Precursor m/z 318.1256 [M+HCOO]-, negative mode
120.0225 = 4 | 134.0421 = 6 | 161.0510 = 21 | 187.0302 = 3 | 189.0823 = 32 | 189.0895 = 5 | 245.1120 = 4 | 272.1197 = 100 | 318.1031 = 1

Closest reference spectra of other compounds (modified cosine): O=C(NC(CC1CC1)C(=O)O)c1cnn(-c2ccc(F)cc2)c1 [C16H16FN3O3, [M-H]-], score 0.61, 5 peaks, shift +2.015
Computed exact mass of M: 273.1277
Proposed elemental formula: C15H16FN3O
Inferred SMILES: N#Cc1cc(F)ccc1N1CCCC1C(=O)NC1CC1
Which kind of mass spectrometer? Bruker timsTOF Pro 2
CE: stepped 20/40 eV
CCS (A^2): 172.5
